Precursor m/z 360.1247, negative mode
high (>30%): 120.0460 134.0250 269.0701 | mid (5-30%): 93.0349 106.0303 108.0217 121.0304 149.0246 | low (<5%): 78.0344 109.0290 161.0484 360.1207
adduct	[M-H]-
formula	C22H19NO4
fragments	269.0701 C15H11NO4-; 149.0246 C8H5O3-; 134.0250 C7H4NO2-; 121.0304 C7H5O2-; 120.0460 C7H6NO-; 108.0217 C6H4O2-; 106.0303 C6H4NO-; 93.0349 C6H5O-
name	N-[4-(benzyloxy)phenyl]-2,3-dihydro-1,4-benzodioxine-2-carboxamide
smiles	O=C(Nc1ccc(OCc2ccccc2)cc1)C1COc2ccccc2O1
instrument	Bruker timsTOF Pro 2
collision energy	stepped 20/40/60 eV
ccs	200.2
